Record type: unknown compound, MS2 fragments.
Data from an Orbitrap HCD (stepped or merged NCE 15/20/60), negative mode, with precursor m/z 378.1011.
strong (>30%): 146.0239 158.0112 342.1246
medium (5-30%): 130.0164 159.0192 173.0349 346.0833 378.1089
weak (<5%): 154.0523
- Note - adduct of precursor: [M+Cl]-
- Neutral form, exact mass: 343.1321
- Molecular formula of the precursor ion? C21H17ClN3O2-
- Formula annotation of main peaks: 342.1246 C21H16N3O2-
- Assignment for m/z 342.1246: C21H16N3O2-
- Neutral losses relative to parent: ClH (hydrogen chloride) to 342.1246
- Which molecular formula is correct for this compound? C21H17N3O2
- Total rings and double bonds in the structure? 15
- Which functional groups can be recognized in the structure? imide, nitrile, benzene ring, indole
- Deduced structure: c1cccc2c1C(=O)N(CCCCc1c[nH]c3ccc(C#N)cc13)C2=O
- Proposed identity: 3-(4-(1,3-dioxoisoindolin-2-yl)butyl)-1H-indole-5-carbonitrile
